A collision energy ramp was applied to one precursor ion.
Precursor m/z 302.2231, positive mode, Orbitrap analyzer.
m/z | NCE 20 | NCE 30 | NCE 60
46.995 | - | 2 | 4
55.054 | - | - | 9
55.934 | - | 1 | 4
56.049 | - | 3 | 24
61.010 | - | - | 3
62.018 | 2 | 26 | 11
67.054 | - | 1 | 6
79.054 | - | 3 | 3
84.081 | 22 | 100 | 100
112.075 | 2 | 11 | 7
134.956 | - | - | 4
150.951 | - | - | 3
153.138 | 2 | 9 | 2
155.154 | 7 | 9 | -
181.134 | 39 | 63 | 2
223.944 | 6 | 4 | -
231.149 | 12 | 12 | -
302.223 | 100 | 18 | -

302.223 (C18H28N3O+) dominates at low energy and 84.081 (C5H10N+) at high energy.
ADDUCT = [M+H]+
FRAGMENTS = 231.149 C14H19N2O+, 181.134 C10H17N2O+, 112.075 C6H10NO+, 84.081 C5H10N+, 56.049 C3H6N+
FORMULA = C18H27N3O
SMILES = c1cc(C)cc(NC(=O)N2CCCC(N3CCCC3)C2)c1C
